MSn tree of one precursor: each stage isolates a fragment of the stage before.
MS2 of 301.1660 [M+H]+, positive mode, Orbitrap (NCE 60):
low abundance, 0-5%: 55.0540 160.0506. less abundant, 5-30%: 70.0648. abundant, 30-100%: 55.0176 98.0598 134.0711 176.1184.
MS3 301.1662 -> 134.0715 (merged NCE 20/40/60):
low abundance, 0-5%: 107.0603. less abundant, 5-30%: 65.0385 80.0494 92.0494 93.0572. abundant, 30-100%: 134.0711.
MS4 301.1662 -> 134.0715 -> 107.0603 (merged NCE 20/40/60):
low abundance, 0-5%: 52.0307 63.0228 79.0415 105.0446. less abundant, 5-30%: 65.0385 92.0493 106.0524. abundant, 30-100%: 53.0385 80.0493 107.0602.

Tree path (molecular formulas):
C16H21N4O2+ -(C9H13NO2)-> C7H8N3+ -(CHN)-> C6H7N2+
FORMULA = C16H20N4O2
SMILES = CCCn1c(NC(=O)C2CCCC(=O)N2)nc2ccccc21
